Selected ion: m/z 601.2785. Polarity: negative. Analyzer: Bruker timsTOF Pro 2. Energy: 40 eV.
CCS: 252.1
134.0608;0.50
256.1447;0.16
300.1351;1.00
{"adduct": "[2M-H]-", "formula": "C16H19N3O3", "fragments": "300.1351 C16H18N3O3-; 256.1447 C15H18N3O-; 134.0608 C8H8NO-", "rdbe": "9", "smiles": "Cc1ccc(C(=O)NCc2c(C)nn(C)c2C)cc1C(=O)O"}
